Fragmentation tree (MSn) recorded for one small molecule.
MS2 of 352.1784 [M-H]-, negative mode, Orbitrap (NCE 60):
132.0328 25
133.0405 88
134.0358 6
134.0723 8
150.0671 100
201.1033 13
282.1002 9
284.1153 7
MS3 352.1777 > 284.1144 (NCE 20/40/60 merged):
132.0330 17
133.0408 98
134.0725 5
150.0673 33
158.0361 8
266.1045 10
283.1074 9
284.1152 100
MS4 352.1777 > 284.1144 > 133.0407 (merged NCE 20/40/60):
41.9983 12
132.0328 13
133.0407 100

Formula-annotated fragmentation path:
C19H22N5O2- -(C5H8)-> C14H14N5O2- -(C7H9N3O)-> C7H5N2O-
Formula	C19H23N5O2
Smiles	CC(C)c1cc(NC(=O)c2ccc3c(c2)[nH]c(=O)n3C2CCCC2)n[nH]1
